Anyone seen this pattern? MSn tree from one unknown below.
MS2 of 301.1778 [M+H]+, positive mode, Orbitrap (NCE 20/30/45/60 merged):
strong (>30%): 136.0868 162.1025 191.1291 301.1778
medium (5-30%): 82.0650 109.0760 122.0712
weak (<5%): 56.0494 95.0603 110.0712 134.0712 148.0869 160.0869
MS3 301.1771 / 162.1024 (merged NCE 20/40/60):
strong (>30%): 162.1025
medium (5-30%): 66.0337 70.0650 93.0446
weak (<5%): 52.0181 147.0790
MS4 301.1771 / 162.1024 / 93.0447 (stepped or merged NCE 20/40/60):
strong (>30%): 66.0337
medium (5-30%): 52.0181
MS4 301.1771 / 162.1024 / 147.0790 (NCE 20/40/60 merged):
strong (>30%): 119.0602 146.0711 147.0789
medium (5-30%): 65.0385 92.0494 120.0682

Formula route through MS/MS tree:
C15H21N6O+, minus C6H9N3O gives C9H12N3+, minus C4H7N gives C5H5N2+
C15H21N6O+, minus C6H9N3O gives C9H12N3+, minus CH3 gives C8H9N3+
formula	C15H20N6O
smiles	Cc1cc(N2CCN(Cc3nnc(C4CC4)o3)CC2)ncn1
